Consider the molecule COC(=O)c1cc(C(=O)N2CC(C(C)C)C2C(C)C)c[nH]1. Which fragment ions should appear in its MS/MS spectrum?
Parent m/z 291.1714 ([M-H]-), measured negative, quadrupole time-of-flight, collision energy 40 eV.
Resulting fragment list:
124.040,100 <C6H6NO2->
123.032,26 <C6H5NO2->
221.093,13 <C11H13N2O3->
291.174,4 <C16H23N2O3->
94.031,4 <C5H4NO->
247.145,3 <C14H19N2O2->
